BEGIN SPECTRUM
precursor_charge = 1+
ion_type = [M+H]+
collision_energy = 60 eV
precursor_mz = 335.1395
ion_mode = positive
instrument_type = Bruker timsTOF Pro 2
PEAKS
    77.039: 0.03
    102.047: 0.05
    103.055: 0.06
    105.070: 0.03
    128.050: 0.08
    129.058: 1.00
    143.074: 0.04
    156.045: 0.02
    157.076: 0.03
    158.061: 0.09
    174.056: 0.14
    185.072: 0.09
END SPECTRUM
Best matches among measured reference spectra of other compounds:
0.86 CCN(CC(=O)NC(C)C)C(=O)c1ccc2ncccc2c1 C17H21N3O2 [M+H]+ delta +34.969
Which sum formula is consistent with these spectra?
C20H18N2O3
Which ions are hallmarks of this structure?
77.039 = phenyl
Q: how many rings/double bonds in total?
13
Structural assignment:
O=C(O)CN(CCc1ccccc1)C(=O)c1cccc2cnccc12
